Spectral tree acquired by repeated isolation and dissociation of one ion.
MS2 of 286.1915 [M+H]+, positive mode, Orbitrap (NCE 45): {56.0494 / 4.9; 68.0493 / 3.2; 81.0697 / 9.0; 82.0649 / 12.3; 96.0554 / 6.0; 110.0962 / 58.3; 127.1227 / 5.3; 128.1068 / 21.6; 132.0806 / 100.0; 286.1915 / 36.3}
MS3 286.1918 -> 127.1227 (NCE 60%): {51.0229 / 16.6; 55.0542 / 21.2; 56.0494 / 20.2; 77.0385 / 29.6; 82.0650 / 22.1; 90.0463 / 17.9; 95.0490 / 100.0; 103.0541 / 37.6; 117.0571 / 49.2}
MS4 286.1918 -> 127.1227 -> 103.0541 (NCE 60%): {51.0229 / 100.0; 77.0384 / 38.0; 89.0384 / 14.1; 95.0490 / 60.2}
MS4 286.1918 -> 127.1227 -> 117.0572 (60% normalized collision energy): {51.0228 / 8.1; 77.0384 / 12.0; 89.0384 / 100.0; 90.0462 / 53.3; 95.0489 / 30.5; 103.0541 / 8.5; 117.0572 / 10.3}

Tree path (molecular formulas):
C17H24N3O+ -(C10H9NO)-> C7H15N2+
1. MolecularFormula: C17H23N3O
2. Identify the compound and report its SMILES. O=C(NC1CN2CCC1CC2)C1CCNc2ccccc21
3. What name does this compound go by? N-{1-azabicyclo[2.2.2]octan-3-yl}-1,2,3,4-tetrahydroquinoline-4-carboxamide
